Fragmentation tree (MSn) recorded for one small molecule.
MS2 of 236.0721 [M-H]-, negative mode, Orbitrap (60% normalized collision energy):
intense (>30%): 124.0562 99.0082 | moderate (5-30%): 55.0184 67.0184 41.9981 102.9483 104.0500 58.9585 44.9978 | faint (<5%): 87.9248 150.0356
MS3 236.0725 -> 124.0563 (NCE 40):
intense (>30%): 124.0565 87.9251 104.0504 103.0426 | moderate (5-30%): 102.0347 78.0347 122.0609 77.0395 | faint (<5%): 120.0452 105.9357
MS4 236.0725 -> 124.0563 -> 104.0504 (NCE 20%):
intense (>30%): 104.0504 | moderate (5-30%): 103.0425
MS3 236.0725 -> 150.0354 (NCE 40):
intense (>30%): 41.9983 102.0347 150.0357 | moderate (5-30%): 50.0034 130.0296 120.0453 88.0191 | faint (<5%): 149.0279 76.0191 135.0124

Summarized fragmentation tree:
C12H11FNO3- -(C5H4O3)-> C7H7FN- -(FH)-> C7H6N-
- Molecular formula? C12H12FNO3
- Structure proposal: Cc1ccc(N2CC(C(=O)O)CC2=O)cc1F
- Proper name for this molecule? 1-(3-fluoro-4-methylphenyl)-5-oxopyrrolidine-3-carboxylic acid
